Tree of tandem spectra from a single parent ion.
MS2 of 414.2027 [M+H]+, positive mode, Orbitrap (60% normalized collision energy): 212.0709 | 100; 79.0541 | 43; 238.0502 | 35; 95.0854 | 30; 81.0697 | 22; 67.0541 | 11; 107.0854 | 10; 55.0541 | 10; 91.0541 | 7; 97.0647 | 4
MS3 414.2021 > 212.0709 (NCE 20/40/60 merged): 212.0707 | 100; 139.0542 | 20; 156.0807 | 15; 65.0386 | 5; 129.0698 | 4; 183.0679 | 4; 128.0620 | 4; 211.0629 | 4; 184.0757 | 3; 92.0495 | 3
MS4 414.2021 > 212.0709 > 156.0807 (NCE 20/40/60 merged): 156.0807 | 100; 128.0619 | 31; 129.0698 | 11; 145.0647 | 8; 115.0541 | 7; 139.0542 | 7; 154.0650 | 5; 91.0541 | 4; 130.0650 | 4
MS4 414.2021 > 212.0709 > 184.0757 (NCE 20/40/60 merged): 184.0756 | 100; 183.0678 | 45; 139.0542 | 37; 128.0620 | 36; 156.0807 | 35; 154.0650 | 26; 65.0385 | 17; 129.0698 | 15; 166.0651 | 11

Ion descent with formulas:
C22H28N3O5+ -(C9H18N2O3)-> C13H10NO2+ -(C2O2)-> C11H10N+
C22H28N3O5+ -(C9H18N2O3)-> C13H10NO2+ -(CO)-> C12H10NO+
- What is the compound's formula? C22H27N3O5
- Suggested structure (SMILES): NC(=O)c1ccccc1Oc1ccc(NC(=O)NC(CCO)C2CCOCC2)cc1
